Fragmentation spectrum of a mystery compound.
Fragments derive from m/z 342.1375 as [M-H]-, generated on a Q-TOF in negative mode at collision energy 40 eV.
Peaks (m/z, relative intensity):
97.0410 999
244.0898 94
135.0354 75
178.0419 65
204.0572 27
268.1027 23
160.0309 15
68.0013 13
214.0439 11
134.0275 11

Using [M-H]-, the arithmetic 342.1375 + 1.0073 gives 343.1448 Da for M.
formula_candidates=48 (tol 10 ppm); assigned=C17H18FN5O2; error=+0.9 ppm; rdbe=11
Working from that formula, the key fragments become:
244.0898 C13H11FN3O-, loss of C4H6N2O
178.0419 C8H5FN3O-, loss of C9H12N2O
135.0354 C7H4FN2-, loss of C10H13N3O2
97.0410 C4H5N2O-, loss of C13H12FN3O
Cleaved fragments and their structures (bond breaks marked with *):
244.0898 *C1CCCCN1C(=O)c1cc(F)cc2[nH]cnc12
178.0419 *N(*)C(=O)c1cc(F)cc2[nH]cnc12
135.0354 *c1cc(F)cc2[nH]cnc12
97.0410 *c1noc(CC)n1
Candidate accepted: CCc1nc(C2CCCCN2C(=O)c2cc(F)cc3[nH]cnc23)no1, C17H18FN5O2.
